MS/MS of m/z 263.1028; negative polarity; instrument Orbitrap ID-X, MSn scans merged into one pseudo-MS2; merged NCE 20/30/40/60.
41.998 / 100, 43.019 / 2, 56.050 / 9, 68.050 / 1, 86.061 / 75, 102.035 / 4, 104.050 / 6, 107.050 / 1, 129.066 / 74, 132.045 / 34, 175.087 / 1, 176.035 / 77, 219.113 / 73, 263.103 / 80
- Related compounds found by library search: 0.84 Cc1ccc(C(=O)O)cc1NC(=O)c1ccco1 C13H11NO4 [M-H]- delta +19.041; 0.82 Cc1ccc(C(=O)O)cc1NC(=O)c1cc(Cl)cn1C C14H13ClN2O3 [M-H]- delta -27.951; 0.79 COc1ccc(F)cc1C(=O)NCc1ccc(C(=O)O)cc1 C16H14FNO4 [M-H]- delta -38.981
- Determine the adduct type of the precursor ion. [M-H]-
- Computed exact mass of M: 264.1110
- Which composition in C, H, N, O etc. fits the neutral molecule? C13H16N2O4
- What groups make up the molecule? carboxylic acid; urea; benzene ring; morpholine
- Putative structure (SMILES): O=C(O)c1cccc(CNC(=O)N2CCOCC2)c1
